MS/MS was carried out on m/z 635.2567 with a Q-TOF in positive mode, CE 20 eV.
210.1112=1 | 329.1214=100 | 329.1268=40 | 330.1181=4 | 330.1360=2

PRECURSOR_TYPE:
[2M+Na]+
Neutral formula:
C14H18N4O4
Q: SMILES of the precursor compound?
C1(OC)CCOCC1NC(=O)c1cc(Cn2cccn2)on1
